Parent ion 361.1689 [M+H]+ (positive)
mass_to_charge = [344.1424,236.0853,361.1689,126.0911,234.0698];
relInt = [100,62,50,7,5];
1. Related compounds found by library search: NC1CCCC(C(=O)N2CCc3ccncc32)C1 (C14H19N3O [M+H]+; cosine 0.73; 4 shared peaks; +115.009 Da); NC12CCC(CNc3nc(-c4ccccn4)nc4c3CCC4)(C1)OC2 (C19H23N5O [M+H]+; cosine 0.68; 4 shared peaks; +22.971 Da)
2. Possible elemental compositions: C10H28N6O4S2 (+0.8 ppm), C18H24N4O2S (-1.0 ppm), C13H19F3N8O (-4.9 ppm); 36 CHNOPSFCl formulas within 5 ppm
3. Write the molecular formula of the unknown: C18H24N4O2S
4. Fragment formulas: 344.1424 C18H22N3O2S+; 236.0853 C11H14N3OS+; 234.0698 C11H12N3OS+; 126.0911 C7H12NO+
5. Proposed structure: NC1CCCC(C(=O)Nc2ccc3nc(N4CCOCC4)sc3c2)C1
6. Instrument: Orbitrap ID-X
7. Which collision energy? 20% (normalized)
